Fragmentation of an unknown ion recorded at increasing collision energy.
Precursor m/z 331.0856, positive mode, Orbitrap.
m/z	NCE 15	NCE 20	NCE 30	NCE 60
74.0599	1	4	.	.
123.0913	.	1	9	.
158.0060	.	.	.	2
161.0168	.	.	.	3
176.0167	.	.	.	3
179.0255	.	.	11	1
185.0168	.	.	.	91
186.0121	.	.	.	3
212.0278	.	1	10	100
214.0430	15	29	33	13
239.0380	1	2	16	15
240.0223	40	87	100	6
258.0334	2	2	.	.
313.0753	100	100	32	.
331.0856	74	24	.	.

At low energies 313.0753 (C15H13N4O2S+) dominates the spectrum; 212.0278 (C11H6N3S+) does so at high energies.
What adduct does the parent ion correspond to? [M+H]+. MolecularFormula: C15H14N4O3S. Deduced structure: O=C(NC(CO)CO)c1nccnc1-c1nc2ccccc2s1.
